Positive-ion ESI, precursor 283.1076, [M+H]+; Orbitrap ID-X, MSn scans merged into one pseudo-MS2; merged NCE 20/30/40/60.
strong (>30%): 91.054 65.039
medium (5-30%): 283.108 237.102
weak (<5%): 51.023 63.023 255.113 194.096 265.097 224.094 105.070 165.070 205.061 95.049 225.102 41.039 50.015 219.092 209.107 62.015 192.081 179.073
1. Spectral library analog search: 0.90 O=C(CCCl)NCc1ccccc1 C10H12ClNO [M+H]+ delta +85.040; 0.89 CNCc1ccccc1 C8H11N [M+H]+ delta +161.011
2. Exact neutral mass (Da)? 282.1004
3. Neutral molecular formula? C16H14N2O3
4. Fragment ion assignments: 255.113 C15H15N2O2+; 237.102 C15H13N2O+; 91.054 C7H7+
5. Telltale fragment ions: 91.054 = benzyl/tropylium
6. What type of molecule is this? Indazoles
7. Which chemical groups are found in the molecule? carboxylic acid; benzene ring; pyrazole
8. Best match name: bendazac
9. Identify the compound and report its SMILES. O=C(O)COc1nn(Cc2ccccc2)c2ccccc12
